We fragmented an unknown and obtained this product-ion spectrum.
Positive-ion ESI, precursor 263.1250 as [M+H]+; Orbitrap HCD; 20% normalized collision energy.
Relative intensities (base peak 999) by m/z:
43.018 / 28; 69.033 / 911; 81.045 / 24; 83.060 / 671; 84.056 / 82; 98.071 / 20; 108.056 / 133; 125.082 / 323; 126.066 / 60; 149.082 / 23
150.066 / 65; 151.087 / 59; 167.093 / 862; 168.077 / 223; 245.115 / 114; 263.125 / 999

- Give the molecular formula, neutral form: C11H14N6O2
- Assigned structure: Cc1nc(Cn2nnc(NC(=O)C3CC3)c2C)no1
